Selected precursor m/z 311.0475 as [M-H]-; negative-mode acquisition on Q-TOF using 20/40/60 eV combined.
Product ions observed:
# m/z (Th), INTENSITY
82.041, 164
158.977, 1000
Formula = C13H14Cl2N4O
Fragments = 158.977 C7H5Cl2-; 82.041 C3H4N3-
Smiles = Cc1nncn1CCNC(=O)Cc1cc(Cl)ccc1Cl
Name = 2-(2,5-dichlorophenyl)-N-[2-(3-methyl-4H-1,2,4-triazol-4-yl)ethyl]acetamide
